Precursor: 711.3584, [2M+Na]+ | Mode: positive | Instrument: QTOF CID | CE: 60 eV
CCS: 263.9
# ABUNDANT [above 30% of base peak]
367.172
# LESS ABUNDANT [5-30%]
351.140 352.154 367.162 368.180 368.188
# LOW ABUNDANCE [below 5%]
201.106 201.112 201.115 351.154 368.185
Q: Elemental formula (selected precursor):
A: C36H48N8NaO6+
Q: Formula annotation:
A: C18H24N4O3
Q: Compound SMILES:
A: CCn1cnnc1C1CCN(C(=O)c2cccc(OC)c2OC)CC1
Q: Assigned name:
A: 1-(2,3-dimethoxybenzoyl)-4-(4-ethyl-4H-1,2,4-triazol-3-yl)piperidine
